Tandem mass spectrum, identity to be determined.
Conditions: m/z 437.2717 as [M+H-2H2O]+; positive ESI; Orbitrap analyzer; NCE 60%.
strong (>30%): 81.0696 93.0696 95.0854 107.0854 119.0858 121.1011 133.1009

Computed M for [M+H-2H2O]+: 437.2717 + 35.0139 = 472.2856
Elemental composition C25H44O6S (-0.7 ppm, RDBE 4), picked from 56 formulas within 5 ppm.
Main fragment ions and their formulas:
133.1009 C10H13+, loss of C15H28O4S
121.1011 C9H13+, loss of C16H28O4S
119.0858 C9H11+, loss of C16H30O4S
107.0854 C8H11+, loss of C17H30O4S
95.0854 C7H11+, loss of C18H30O4S
93.0696 C7H9+, loss of C18H32O4S
81.0696 C6H9+, loss of C19H32O4S
Best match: CCC1C(O)C2C3CCC(C(C)CCOS(=O)(=O)O)C3(C)CCC2C2(C)CCC(O)CC12 [C25H44O6S]
